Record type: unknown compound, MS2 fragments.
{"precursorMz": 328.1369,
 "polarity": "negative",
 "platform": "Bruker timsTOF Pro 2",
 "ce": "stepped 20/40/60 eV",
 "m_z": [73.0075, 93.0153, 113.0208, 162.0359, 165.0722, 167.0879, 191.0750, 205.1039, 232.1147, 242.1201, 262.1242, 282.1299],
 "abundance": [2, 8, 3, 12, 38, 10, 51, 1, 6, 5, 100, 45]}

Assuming [M+HCOO]-, what neutral mass results? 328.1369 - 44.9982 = 283.1387 Da.
Accurate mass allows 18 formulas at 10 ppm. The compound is C15H19F2NO2 (+1.1 ppm, 6 rings plus double bonds).
So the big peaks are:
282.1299 C15H18F2NO2-, loss of formic acid from the adduct (CH2O2)
262.1242 C15H17FNO2-, loss of CH3FO2
232.1147 C14H15FNO-, loss of C2H5FO3
191.0750 C11H10FNO-, loss of C5H10FO3
162.0359 C9H5FNO-, loss of C7H15FO3
113.0208 C6H3F2-, loss of C10H17NO4
Assigned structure CCCC(NC(=O)C1CCOC1)c1ccc(F)cc1F; molecular formula C15H19F2NO2.
